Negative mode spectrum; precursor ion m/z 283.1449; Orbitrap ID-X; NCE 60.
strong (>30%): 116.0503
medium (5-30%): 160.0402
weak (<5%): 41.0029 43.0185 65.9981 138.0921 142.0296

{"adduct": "[M-H]-", "candidate_formulas": "C17H20N2O2 (-1.1 ppm), C14H24ClF3 (+1.1 ppm), C8H22FN6O2P (-1.5 ppm), C9H22ClFN6O (-2.1 ppm), C12H23F3N2S (-4.3 ppm); 12 CHNOPSFCl formulas within 5 ppm", "formula": "C17H20N2O2", "groups": "ester; tertiary amine; benzene ring; indole; piperidine; pyrrolidine", "smiles": "CN1C2CCC1CC(OC(=O)c1c[nH]c3ccccc13)C2", "name": "tropisetron"}
